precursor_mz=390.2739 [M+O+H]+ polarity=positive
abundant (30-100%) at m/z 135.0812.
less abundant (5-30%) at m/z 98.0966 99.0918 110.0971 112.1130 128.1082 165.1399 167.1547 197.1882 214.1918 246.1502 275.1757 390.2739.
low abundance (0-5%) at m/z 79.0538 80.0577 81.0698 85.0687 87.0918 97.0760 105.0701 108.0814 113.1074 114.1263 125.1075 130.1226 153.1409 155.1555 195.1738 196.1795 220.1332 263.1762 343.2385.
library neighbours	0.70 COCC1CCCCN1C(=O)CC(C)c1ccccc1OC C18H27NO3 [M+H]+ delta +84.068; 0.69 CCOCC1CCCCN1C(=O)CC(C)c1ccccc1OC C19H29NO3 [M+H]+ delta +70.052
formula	C22H35N3O2
fragments	135.0812 C9H11O+; 128.1082 C7H14NO+; 112.1130 C7H14N+; 99.0918 C5H11N2+; 98.0966 C6H12N+
groups	amide, methoxy, tertiary amine, benzene ring, piperidine, piperazine
smiles	COc1ccccc1C(C)CC(=O)N1CCN(CC2CCCCN2C)CC1
name	3-(2-methoxyphenyl)-1-{4-[(1-methylpiperidin-2-yl)methyl]piperazin-1-yl}butan-1-one
instrument	Bruker timsTOF Pro 2
collision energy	40 eV
ccs	197.8
